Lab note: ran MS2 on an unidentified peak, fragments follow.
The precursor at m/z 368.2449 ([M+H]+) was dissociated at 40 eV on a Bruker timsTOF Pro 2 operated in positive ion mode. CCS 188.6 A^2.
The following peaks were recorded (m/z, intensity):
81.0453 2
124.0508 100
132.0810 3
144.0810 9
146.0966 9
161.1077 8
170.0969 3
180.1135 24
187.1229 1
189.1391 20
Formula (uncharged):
C21H29N5O
Proposed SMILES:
CCC(C)n1ncc(NC(=O)N2CCCN3c4ccccc4CC3C2)c1C
Which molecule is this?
N-[1-(butan-2-yl)-5-methyl-1H-pyrazol-4-yl]-1H,2H,3H,4H,5H,11H,11aH-[1,4]diazepino[1,2-a]indole-2-carboxamide
